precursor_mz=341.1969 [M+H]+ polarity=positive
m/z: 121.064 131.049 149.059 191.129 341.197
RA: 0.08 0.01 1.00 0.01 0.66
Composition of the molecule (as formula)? C19H24N4O2
Proposed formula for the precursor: C19H25N4O2+
In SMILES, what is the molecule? CCOc1ccccc1C(=O)N1CCC(c2nc(C3CC3)n[nH]2)CC1
What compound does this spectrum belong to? 4-(5-CYCLOPROPYL-4H-1,2,4-TRIAZOL-3-YL)-1-(2-ETHOXYBENZOYL)PIPERIDINE
Instrument: Orbitrap ID-X
Energy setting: NCE 20%
